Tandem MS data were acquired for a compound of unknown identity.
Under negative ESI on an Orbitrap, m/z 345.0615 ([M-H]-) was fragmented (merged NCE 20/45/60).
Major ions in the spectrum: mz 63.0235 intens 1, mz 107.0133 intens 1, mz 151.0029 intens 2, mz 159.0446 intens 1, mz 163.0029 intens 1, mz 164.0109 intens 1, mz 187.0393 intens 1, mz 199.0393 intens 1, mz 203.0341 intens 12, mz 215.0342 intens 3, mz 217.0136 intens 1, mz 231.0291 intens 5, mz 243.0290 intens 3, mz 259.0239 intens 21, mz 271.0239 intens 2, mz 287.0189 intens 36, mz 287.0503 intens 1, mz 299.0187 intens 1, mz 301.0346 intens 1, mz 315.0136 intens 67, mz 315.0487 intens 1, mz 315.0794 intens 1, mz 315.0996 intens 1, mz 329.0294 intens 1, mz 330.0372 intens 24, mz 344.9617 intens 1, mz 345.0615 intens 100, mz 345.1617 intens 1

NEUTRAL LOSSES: CH3 (a methyl radical) to 330.0372
FORMULA: C17H14O8
GROUPS: phenol; methoxy; benzene ring
SMILES: COc1cc(-c2oc3cc(O)cc(O)c3c(=O)c2O)cc(OC)c1O
NAME: Syringetin
REPORTED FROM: Pinus halepensis, Pinus brutia
